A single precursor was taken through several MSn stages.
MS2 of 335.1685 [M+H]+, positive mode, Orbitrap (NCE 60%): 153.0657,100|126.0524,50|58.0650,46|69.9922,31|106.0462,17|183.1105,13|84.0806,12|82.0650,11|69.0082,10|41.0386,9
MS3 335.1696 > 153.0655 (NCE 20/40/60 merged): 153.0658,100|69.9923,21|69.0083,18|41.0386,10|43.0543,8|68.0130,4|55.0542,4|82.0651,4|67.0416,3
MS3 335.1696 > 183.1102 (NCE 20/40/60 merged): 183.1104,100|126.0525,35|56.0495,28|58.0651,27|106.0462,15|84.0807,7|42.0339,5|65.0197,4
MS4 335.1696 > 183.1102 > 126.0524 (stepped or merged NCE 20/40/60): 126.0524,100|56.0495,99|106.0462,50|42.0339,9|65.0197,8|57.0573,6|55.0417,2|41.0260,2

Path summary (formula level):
C14H22F3N4O2+ -(C7H13F3N2)-> C7H9N2O2+
C14H22F3N4O2+ -(C7H8N2O2)-> C7H14F3N2+ -(C3H7N)-> C4H7F3N+
1. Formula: C14H21F3N4O2
2. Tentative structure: CC(C)c1cc(NC(=O)N2CCN(CC(F)(F)F)C(C)C2)no1
